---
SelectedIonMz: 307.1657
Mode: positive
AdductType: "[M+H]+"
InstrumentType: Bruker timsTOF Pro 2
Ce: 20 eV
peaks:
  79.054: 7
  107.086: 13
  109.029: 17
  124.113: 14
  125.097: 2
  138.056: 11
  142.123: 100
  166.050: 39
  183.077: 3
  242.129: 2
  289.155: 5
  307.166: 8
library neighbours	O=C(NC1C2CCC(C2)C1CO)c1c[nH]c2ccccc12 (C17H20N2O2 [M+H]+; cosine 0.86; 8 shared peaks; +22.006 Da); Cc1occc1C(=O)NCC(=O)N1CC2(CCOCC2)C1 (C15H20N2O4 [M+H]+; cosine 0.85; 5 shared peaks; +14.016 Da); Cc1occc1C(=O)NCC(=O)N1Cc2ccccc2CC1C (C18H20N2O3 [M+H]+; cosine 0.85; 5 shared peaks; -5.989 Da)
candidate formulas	C16H22N2O4 (+1.5 ppm), C17H18N6 (-2.8 ppm), C16H25ClF2O (+7.3 ppm); 24 CHNOPSFCl formulas within 10 ppm
formula	C16H22N2O4
smiles	Cc1occc1C(=O)NCC(=O)N1CCC(O)C12CCCC2
name	N-(2-{4-hydroxy-1-azaspiro[4.4]nonan-1-yl}-2-oxoethyl)-2-methylfuran-3-carboxamide
